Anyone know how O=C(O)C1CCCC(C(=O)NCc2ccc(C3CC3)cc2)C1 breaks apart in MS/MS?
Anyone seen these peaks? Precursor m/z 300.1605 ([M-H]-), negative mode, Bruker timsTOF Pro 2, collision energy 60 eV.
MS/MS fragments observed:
106.0398:21 | 107.0491:8 C7H7O- | 109.0668:16 C7H9O- | 117.0706:100 C9H9- | 124.0768:13 C7H10NO- | 126.0935:17 C7H12NO- | 142.0661:8 C10H8N- | 152.0719:21 C8H10NO2- | 172.0761:27 C11H10NO- | 254.1571:14 C17H20NO- | 256.1720:9 C17H22NO-
